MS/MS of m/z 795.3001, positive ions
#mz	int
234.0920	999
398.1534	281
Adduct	[2M+H]+
Formula	C21H23N3O3S
Precursor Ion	C42H47N6O6S2+
Fragments	398.1534 C21H24N3O3S+; 234.0920 C16H12NO+
Smiles	O=C(NCCN1CCCS1(=O)=O)c1cn(Cc2ccccc2)c2ccccc12
Instrument	Bruker timsTOF Pro 2
Collision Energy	40 eV
Ccs	267.6
